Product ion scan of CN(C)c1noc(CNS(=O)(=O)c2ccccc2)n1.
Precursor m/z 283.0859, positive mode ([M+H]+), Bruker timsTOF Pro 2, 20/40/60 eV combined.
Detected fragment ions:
77.0399 (42, C6H5+), 126.0669 (12, C5H8N3O+), 127.0624 (4, C4H7N4O+), 141.0012 (22, C6H5O2S+), 141.0778 (12, C5H9N4O+), 142.0855 (100), 170.0277 (6, C7H8NO2S+), 283.0868 (9, C11H15N4O3S+)
